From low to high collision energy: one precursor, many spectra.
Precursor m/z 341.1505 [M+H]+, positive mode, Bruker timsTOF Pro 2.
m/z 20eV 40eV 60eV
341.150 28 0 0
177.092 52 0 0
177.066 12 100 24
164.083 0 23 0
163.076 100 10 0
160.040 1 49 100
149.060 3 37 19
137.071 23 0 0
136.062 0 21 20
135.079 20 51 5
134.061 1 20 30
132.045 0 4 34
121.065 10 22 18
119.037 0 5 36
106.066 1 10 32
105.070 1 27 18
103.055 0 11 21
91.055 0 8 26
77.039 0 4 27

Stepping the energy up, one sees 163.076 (C10H11O2+) lose its lead to 160.040 (C9H6NO2+).
Q: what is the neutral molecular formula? C19H20N2O4. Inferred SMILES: C=CCc1cc(OC)ccc1OCC(=O)Nc1ccc(C(N)=O)cc1. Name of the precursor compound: 4-{2-[4-methoxy-2-(prop-2-en-1-yl)phenoxy]acetamido}benzamide.
